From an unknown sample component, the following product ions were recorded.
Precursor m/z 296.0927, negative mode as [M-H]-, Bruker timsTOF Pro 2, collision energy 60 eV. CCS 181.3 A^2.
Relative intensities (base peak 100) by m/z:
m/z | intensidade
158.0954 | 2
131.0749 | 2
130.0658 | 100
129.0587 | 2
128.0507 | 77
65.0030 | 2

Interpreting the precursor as [M-H]- gives M = 296.0927 + 1.0073, i.e. 297.1000 Da.
The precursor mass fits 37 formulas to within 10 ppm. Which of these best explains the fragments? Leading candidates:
C17H15NO4 -0.4 ppm, 100%
C12H16ClN5O2 +2.4 ppm, 100%
C10H15N7O2S -2.8 ppm, 100%
Coverage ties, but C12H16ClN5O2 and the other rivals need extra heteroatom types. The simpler C17H15NO4 is right (-0.4 ppm; RDBE 11).
Formulas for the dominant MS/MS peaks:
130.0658 C9H8N-, loss of C8H6O4
128.0507 C9H6N-, loss of C8H8O4
The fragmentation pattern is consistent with O=C(O)c1coc(C(=O)N2CC3(CCC3)c3ccccc32)c1, formula C17H15NO4.
